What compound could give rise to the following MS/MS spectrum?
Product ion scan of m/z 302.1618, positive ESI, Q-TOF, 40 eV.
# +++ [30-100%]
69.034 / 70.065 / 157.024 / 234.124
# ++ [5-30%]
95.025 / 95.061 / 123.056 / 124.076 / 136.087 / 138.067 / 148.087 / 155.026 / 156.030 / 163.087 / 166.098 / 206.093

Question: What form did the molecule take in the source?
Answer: [M+H]+
Question: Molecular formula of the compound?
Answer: C15H19N5O2
Question: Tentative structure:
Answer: O=C(CCn1ccnc1)N1CCCC1c1noc(C2CC2)n1
